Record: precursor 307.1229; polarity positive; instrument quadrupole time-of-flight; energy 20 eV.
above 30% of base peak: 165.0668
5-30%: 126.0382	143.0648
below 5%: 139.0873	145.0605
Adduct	[M+H]+
Candidate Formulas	C14H18N4O2S (+1.9 ppm), C15H19N2O3P (+7.5 ppm), C14H15FN4O3 (+9.2 ppm), C12H17F3N4S (+9.9 ppm); 44 CHNOPSFCl formulas within 10 ppm
Formula	C14H18N4O2S
Groups	methoxy; urea; pyridine; thiazole
Smiles	N(C(=O)NCc1csc(CC)n1)c1nc(C)ccc1OC
